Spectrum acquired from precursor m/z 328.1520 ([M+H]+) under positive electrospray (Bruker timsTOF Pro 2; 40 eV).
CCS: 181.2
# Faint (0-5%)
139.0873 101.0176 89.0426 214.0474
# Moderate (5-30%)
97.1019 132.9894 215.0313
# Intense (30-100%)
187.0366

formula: C15H25N3OS2
smiles: Cc1nnc(SC(C(=O)NC2CCCCCC2)C(C)C)s1
